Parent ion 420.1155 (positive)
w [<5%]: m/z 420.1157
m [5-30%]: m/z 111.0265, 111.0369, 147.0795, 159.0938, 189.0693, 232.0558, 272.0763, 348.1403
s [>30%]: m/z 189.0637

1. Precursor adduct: [M+Na]+
2. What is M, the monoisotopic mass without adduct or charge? 397.1260
3. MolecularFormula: C21H20FN3O2S
4. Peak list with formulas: 189.0637 C8H10N2NaO2+
5. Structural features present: amide; benzene ring; pyridine; thiazole; aryl fluoride
6. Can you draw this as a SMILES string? Cc1ccn(CC(=O)NC2CCCc3nc(-c4ccc(F)cc4)sc32)c(=O)c1
7. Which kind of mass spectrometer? Bruker timsTOF Pro 2
8. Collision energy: 40 eV
9. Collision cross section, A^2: 200.5
